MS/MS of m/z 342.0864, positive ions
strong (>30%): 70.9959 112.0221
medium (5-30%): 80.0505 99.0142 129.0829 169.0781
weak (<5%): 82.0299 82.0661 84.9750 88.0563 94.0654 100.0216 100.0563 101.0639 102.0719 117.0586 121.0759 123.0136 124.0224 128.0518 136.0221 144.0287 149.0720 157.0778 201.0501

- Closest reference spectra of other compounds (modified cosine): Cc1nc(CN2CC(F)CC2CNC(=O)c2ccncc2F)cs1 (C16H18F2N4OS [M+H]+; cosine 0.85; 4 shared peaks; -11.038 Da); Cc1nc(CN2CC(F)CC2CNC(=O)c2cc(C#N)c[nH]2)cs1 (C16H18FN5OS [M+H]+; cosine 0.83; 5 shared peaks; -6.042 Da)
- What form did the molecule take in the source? [M+H]+
- Computed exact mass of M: 341.0780
- What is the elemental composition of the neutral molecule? C13H16FN5OS2
- Write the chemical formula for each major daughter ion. 129.0829 C6H10FN2+, 112.0221 C5H6NS+, 99.0142 C4H5NS+
- What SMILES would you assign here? Cc1nc(CN2CC(F)CC2CNC(=O)c2cnns2)cs1
- Instrument: Bruker timsTOF Pro 2
- Which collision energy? 60 eV
- Collision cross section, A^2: 172.7
